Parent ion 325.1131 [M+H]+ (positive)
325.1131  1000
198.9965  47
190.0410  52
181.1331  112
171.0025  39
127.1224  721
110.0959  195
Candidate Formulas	C15H21N2O2PS (-1.0 ppm), C16H21ClN2OS (-1.5 ppm), C9H18ClFN8S (+3.3 ppm), C8H20Cl2F2N6O (+4.5 ppm), C13H21FO6S (+4.7 ppm); 30 CHNOPSFCl formulas within 5 ppm
Formula	C16H21ClN2OS
Fragments	181.1331 C10H17N2O+, 171.0025 C8H8ClS+, 127.1224 C7H15N2+, 110.0959 C7H12N+
Groups	amide, thioether, benzene ring, aryl chloride
Smiles	c1cc(SCCC(=O)NN=C2CCCCCC2)ccc1Cl
Name	3-[(4-chlorophenyl)sulfanyl]-N'-cycloheptylidenepropanohydrazide
Instrument	Orbitrap ID-X
Collision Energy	20% (normalized)
